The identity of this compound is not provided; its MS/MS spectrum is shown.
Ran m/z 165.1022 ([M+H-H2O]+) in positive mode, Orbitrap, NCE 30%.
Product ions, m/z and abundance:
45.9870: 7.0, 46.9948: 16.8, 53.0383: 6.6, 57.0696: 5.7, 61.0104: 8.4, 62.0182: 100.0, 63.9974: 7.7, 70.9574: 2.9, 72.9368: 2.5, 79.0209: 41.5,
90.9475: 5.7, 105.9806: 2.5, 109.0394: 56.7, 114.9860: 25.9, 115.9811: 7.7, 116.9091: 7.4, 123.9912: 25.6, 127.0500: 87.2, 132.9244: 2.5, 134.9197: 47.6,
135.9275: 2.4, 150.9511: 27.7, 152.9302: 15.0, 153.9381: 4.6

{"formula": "C9H14N2O2", "smiles": "O=C(O)c1cc(C)n(C(C)CC)n1", "name": "1-(butan-2-yl)-5-methyl-1H-pyrazole-3-carboxylic acid"}
